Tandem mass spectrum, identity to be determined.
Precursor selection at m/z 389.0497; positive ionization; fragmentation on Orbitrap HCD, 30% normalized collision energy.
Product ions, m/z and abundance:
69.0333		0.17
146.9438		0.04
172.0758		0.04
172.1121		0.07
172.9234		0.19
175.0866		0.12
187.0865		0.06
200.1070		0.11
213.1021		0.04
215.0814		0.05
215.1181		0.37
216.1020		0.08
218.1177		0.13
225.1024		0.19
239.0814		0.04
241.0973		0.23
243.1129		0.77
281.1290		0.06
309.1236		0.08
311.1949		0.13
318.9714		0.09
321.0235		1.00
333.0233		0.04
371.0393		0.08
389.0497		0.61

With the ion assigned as [M+H]+, the free molecule has mass 389.0497 - 1.0073 = 388.0424.
Allowing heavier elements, C18H17BrN2O3 fits at +0.4 ppm (RDBE 11).
Main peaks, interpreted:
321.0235 C14H14BrN2O2+, loss of C4H4O
243.1129 C14H15N2O2+, loss of C4H3BrO
241.0973 C14H13N2O2+, loss of C4H5BrO
215.1181 C13H15N2O+, loss of C5H3BrO2
172.9234 C5H2BrO2+, loss of C13H16N2O
Hence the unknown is O=C(Nc1ccc2c(c1)N(C(=O)C1CC1)CCC2)c1ccc(Br)o1, corresponding to C18H17BrN2O3.
